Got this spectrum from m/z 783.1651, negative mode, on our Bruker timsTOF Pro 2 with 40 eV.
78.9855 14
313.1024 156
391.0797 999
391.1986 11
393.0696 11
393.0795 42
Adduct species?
[2M-H]-
State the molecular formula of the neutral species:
C12H19F3N2O7S
Precursor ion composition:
C24H37F6N4O14S2-
Chemical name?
2-[N-({4-[2-(2,2,2-trifluoroethoxy)acetyl]morpholin-2-yl}methyl)methanesulfonamido]acetic acid
Q: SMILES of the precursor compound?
CS(=O)(=O)N(CC(=O)O)CC1CN(C(=O)COCC(F)(F)F)CCO1
